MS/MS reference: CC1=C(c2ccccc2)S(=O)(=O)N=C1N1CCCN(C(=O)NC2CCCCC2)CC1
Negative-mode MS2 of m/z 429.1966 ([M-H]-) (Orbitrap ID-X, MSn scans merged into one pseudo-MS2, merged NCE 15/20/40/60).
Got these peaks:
41.0142 = 3 <CHN2->, 63.9622 = 8 <O2S->, 70.0660 = 4 <C4H8N->, 124.0877 = 4 <C6H10N3->, 142.0658 = 3, 170.0843 = 5, 171.0922 = 7, 206.0275 = 3 <C10H8NO2S->, 220.0428 = 2 <C11H10NO2S->, 221.0381 = 13 <C10H9N2O2S->, 234.0459 = 11 <C11H10N2O2S->, 240.1487 = 6, 304.1111 = 100 <C15H18N3O2S->
